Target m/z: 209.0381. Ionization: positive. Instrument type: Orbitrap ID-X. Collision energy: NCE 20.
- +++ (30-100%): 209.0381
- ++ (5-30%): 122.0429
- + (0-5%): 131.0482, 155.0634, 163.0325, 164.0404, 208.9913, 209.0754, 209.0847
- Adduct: [M+H]+
- Molecular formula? C9H8N2O2S
- Putative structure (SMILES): Nc1nc2ccc(CC(=O)O)cc2s1
